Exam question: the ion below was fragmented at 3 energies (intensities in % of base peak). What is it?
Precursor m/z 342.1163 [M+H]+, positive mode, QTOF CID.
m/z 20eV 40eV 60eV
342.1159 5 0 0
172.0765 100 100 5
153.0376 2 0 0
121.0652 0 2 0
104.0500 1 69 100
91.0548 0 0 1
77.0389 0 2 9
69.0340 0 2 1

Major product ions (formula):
172.0765 C11H10NO+
Neutral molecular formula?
C19H19NO3S
Write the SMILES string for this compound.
COc1cccc(CS(=O)Cc2nc(-c3ccccc3)oc2C)c1
